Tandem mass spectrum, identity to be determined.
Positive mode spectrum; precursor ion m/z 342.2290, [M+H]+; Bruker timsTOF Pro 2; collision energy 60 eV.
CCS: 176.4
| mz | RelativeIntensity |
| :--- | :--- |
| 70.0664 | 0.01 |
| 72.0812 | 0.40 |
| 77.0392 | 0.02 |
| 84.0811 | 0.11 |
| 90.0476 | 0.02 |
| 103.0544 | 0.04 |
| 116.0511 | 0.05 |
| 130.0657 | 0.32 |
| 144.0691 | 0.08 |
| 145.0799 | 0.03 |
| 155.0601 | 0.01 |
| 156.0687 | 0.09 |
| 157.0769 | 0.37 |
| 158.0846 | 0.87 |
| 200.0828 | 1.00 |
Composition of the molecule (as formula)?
C19H27N5O
SMILES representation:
CCN(C)CC1CCN(C(=O)NCc2cccc(-n3ccnc3)c2)C1
